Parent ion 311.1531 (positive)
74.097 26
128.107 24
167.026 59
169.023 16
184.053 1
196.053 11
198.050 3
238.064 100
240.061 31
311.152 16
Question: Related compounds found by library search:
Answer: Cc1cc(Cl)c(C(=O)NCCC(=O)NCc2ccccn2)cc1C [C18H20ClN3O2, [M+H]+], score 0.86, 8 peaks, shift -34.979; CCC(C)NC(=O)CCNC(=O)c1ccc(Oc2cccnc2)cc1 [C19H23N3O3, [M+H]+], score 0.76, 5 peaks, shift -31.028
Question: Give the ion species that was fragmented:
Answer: [M+H]+
Question: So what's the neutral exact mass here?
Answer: 310.1448
Question: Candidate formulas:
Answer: C16H23ClN2O2 (+3.3 ppm), C11H23FN4O3S (-5.4 ppm), C12H27N2O3PS (-7.0 ppm), C21H23Cl (-9.7 ppm); 32 CHNOPSFCl formulas within 10 ppm
Question: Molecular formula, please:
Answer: C16H23ClN2O2
Question: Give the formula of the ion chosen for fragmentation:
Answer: C16H24ClN2O2+
Question: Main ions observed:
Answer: 238.064 C12H13ClNO2+; 196.053 C10H11ClNO+; 167.026 C9H8ClO+; 128.107 C7H14NO+; 74.097 C4H12N+
Question: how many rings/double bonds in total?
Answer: 6
Question: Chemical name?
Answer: 3-[(2-chloro-4,5-dimethylphenyl)formamido]-N,N-diethylpropanamide
Question: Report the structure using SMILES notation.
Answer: CCN(CC)C(=O)CCNC(=O)c1cc(C)c(C)cc1Cl
Question: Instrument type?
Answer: Bruker timsTOF Pro 2
Question: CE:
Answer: 20 eV
Question: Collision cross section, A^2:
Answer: 177.1
